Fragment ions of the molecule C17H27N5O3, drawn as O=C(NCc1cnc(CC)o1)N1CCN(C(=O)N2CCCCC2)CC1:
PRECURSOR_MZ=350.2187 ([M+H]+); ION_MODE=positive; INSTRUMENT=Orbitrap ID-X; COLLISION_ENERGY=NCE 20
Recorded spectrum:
-----
110.0600[13%] <C6H8NO+>
112.0756[28%] <C6H10NO+>
198.1601[100%] <C10H20N3O+>
241.1661[4%] <C11H21N4O2+>
-----
